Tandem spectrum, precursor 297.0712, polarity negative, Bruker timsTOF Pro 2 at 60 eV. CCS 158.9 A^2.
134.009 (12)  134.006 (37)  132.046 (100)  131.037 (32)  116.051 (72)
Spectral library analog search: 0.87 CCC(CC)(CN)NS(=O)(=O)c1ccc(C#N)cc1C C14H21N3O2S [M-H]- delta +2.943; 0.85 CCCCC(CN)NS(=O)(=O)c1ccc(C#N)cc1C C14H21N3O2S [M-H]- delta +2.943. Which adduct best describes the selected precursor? [M-H]-. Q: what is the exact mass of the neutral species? 298.0787. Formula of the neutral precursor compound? C13H15FN2O3S. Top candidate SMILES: Cc1ccc(C#N)cc1S(=O)(=O)N1CC(F)CC1CO.
